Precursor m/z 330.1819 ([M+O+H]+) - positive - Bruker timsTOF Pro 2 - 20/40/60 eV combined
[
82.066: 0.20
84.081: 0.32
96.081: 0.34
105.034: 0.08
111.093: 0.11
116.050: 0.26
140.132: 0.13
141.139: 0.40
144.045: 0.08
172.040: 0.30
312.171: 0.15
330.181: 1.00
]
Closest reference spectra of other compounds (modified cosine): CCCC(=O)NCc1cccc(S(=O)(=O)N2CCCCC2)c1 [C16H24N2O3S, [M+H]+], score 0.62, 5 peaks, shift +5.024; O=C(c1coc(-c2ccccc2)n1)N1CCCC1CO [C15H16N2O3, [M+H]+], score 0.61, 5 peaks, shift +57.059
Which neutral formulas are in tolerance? C18H23N3O2 (+2.2 ppm), C11H20FN9O (+7.1 ppm), C12H28ClN3O4 (+9.2 ppm); 26 CHNOPSFCl formulas within 10 ppm
What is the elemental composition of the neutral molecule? C18H23N3O2
Major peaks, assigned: 172.040 C10H6NO2+, 141.139 C8H17N2+, 116.050 C8H6N+, 96.081 C6H10N+, 84.081 C5H10N+
Anyone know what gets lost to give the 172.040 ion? C8H18N2O
Proposed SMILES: CCN1CCC(N(CC)C(=O)c2coc(-c3ccccc3)n2)C1
